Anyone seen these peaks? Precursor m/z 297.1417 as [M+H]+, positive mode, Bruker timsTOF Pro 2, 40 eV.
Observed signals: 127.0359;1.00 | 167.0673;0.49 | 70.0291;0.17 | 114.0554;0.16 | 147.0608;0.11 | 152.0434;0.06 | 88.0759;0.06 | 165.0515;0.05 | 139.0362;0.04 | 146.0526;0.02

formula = C15H18F2N2O2
rdbe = 7
smiles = c1(F)ccc(F)cc1C(NC(=O)N1CCOCC1)C1CC1
